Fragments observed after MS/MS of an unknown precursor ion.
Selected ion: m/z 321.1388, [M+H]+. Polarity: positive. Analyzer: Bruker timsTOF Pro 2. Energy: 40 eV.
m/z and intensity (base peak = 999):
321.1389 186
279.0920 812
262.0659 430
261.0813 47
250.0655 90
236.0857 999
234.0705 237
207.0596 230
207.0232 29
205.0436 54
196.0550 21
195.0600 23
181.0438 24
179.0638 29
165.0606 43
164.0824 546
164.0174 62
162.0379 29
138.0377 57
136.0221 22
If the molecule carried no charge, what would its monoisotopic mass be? 320.1307. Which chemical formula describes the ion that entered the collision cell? C15H21N4O2S+. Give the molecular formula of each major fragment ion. 279.0920 C12H15N4O2S+; 262.0659 C12H12N3O2S+; 261.0813 C12H13N4OS+; 250.0655 C11H12N3O2S+; 236.0857 C11H14N3OS+; 234.0705 C11H12N3OS+; 205.0436 C10H9N2OS+; 164.0174 C8H6NOS+. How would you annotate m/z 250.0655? C11H12N3O2S+. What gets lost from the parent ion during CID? C3H6 (propene) to 279.0920. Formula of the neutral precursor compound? C15H20N4O2S. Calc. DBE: 8. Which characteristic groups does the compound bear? amide; thiazole. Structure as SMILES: Cc1nc(-c2c(C)c(C)nn(C)c2=O)sc1C(=O)NC(C)C.
